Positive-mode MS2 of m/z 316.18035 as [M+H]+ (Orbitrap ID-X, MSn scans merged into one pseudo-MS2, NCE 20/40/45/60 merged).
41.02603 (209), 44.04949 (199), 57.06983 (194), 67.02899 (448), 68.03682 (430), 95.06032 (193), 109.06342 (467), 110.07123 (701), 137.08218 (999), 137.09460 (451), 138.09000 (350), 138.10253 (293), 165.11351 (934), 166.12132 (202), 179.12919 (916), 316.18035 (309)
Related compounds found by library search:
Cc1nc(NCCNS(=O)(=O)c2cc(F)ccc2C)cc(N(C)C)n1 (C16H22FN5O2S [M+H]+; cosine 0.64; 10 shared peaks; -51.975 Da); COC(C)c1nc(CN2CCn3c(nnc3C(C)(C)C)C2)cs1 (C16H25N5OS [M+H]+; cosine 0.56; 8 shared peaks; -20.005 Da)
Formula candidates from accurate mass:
C13H25N5O2S (+0.6 ppm), C21H21N3 (-1.5 ppm), C11H27FN3O4P (+2.4 ppm), C8H20F3N9O (-3.9 ppm); 10 CHNOPSFCl formulas within 5 ppm
Identify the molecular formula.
C13H25N5O2S
Main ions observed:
179.12919 C9H15N4+; 165.11351 C8H13N4+; 138.10253 C7H12N3+; 138.09000 C6H10N4+; 137.09460 C7H11N3+; 137.08218 C6H9N4+; 110.07123 C5H8N3+; 109.06342 C5H7N3+
Neutral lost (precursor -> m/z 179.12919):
C4H11NO2S
Any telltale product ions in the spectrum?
57.06983 = butyl cation
Report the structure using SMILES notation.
CCCCS(=O)(=O)NCCNc1cc(NCC)nc(C)n1
